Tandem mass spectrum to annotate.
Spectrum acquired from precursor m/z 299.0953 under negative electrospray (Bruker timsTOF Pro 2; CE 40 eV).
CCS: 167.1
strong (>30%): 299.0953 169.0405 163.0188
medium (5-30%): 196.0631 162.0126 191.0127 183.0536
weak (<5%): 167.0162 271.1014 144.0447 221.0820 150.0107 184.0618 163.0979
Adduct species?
[M-H]-
Give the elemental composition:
C17H17ClN2O
Proposed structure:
C#CC1CCN(C(=O)Cc2c[nH]c3cccc(Cl)c23)CC1
